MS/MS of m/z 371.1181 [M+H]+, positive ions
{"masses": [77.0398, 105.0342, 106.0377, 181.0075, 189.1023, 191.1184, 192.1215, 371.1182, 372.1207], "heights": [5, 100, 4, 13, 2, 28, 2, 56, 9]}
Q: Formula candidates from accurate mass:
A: C16H25Cl2FO4 (-1.5 ppm), C17H26Cl2F2S (+2.1 ppm), C18H18N4O3S (+2.3 ppm), C10H22N6O5S2 (+4.1 ppm), C12H23N2O9P (-8.9 ppm); 123 CHNOPSFCl formulas within 10 ppm
Q: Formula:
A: C18H18N4O3S
Q: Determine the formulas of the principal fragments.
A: 191.1184 C11H15N2O+, 181.0075 C7H5N2O2S+, 105.0342 C7H5O+, 77.0398 C6H5+
Q: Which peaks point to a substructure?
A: 105.0342 = benzoyl, 77.0398 = phenyl
Q: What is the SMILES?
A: O=C(c1ccccc1)N1CCN(S(=O)(=O)c2c[nH]c3ncccc23)CC1
Q: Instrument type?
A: Bruker timsTOF Pro 2
Q: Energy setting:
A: 20 eV
Q: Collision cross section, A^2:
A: 186.8
